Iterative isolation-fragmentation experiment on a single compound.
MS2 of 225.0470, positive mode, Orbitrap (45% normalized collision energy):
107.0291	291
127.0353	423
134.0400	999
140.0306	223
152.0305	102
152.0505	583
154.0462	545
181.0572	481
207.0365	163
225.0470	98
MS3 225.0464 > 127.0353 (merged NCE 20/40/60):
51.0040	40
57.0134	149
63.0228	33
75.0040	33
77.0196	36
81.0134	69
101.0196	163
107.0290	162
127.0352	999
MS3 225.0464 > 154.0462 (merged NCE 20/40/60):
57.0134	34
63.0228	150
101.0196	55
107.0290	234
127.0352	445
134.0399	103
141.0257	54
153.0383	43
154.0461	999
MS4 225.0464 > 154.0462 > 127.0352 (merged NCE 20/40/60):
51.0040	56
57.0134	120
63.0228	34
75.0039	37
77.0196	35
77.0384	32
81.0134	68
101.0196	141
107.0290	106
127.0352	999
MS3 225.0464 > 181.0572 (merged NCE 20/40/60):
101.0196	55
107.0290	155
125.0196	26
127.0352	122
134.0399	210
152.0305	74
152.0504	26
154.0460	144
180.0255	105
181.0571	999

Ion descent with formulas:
C10H7F2N2O2+ -(CO2)-> C9H7F2N2+
Question: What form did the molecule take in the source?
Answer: [M+H]+
Question: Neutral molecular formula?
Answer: C10H6F2N2O2
Question: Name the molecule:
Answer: 3-(2,6-difluorophenyl)-1H-pyrazole-4-carboxylic acid
Question: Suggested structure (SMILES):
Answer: O=C(O)c1cn[nH]c1-c1c(F)cccc1F
